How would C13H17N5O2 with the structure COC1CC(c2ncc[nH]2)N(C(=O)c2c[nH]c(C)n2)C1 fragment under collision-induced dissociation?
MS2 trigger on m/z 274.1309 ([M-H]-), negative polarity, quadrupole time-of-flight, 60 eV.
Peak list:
[81.0461, 21],
[105.0466, 4],
[107.0619, 100],
[108.0585, 3],
[117.0452, 21],
[132.0545, 3],
[134.0712, 3]
CCS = 163.5
